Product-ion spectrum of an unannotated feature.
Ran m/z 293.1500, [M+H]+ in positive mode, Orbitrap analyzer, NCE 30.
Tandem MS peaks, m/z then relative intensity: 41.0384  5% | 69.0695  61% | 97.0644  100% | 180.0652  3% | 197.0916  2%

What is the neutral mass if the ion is [M+H]+? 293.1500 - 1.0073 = 292.1427 Da.
Formula: C15H20N2O4, +1.4 ppm, RDBE 7 (one of 12 candidates at 5 ppm).
Here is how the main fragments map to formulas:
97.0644 C6H9O+, loss of C9H12N2O3
69.0695 C5H9+, loss of C10H12N2O4
41.0384 C3H5+, loss of C12H16N2O4
Matched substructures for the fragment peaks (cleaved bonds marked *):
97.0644 *C(=O)C1(CC)CC1
69.0695 *C1(CC)CC1
In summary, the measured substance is CCC1(C(=O)N2CCC(c3cc(C(=O)O)on3)CC2)CC1, of composition C15H20N2O4.
